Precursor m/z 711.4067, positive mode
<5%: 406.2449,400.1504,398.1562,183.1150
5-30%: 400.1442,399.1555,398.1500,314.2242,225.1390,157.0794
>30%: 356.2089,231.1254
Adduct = [2M+H]+
Formula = C19H25N5O2
Smiles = O=C(CNC(=O)NC1CCCCC1)NCc1ccc(-c2ccn[nH]2)cc1
Instrument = Bruker timsTOF Pro 2
Collision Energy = 20 eV
Ccs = 262.4
